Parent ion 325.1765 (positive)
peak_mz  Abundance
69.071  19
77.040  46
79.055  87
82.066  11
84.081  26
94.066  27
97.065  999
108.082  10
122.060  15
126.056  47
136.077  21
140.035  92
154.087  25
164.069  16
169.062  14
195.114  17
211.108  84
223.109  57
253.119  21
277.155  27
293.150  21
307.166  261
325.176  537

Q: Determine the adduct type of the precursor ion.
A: [M+H]+
Q: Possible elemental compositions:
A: C16H30ClFOS (+0.7 ppm), C16H24N2O5 (+2.2 ppm), C15H25N4O2P (-7.1 ppm); 33 CHNOPSFCl formulas within 10 ppm
Q: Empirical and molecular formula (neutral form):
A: C16H24N2O5
Q: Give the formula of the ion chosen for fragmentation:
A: C16H25N2O5+
Q: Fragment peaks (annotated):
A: 307.166 C16H23N2O4+, 223.109 C11H15N2O3+, 211.108 C10H15N2O3+, 140.035 C6H6NO3+, 126.056 C6H8NO2+, 97.065 C6H9O+, 79.055 C6H7+, 77.040 C6H5+
Q: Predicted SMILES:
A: COCc1cc(C(=O)N2CC(C)(C)OC3(CCCOC3)C2)no1
Q: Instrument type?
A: Bruker timsTOF Pro 2
Q: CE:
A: 20/40/60 eV combined
Q: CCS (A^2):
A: 173.7
